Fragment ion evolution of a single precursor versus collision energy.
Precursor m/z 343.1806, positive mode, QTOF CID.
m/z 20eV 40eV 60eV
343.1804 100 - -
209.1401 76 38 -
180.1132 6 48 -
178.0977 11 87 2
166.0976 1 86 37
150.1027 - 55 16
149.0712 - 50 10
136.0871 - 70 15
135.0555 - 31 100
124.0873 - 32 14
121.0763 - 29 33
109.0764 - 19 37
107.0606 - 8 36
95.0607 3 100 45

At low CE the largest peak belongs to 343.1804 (C15H27N4O3S+); by high CE, 135.0555 (C7H7N2O+) is largest.
adduct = [M+H]+
fragments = 209.1401 C10H17N4O+; 180.1132 C9H14N3O+; 178.0977 C9H12N3O+; 166.0976 C8H12N3O+; 150.1027 C8H12N3+; 149.0712 C8H9N2O+; 136.0871 C7H10N3+; 135.0555 C7H7N2O+
formula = C15H26N4O3S
smiles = O=S(=O)(CC(C)(C)C)N1CC(C(=O)NC)C(c2cnn(C)c2)C1
